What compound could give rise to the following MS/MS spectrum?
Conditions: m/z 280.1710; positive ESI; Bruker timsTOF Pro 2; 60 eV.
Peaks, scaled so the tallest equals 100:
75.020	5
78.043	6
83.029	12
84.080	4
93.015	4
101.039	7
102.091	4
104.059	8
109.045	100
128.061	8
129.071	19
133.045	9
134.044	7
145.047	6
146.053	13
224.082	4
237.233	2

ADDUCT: [M+H]+
FORMULA: C16H22FNO2
SMILES: CC(C)CC(=O)NC1(c2cccc(F)c2)CCOCC1
